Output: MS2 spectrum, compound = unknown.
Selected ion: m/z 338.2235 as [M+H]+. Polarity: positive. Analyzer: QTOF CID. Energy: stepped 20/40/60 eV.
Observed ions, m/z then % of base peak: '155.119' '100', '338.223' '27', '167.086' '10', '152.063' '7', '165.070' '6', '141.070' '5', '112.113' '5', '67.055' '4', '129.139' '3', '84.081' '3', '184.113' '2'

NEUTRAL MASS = 337.2154
PRECURSOR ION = C21H28N3O+
FRAGMENTS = 167.086 C13H11+; 165.070 C13H9+; 155.119 C8H15N2O+; 152.063 C12H8+; 141.070 C11H9+; 129.139 C7H17N2+; 112.113 C7H14N+; 67.055 C5H7+
FORMULA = C21H27N3O
RDBE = 10
GROUPS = tertiary amine, urea, benzene ring
SMILES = CN(C)C1CC(CNC(=O)NC2CC2c2ccc3ccccc3c2)C1
